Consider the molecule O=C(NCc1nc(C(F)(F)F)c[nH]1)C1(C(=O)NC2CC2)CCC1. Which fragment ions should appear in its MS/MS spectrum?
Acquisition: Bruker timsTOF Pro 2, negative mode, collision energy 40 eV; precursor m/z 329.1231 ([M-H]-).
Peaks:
[98.0133, 25]
[98.0601, 890] <C5H8NO->
[135.0166, 1000] <C4H2F3N2->
[138.0923, 43] <C8H12NO->
[148.0274, 21]
[153.0675, 111] <C7H9N2O2->
[164.0446, 547] <C5H5F3N3->
[165.0273, 282]
[190.0223, 74]
[206.0724, 26]
[218.0483, 26]
[218.0547, 197] <C8H7F3N3O->
[246.0872, 843] <C10H11F3N3O->
CCS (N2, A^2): 194.4
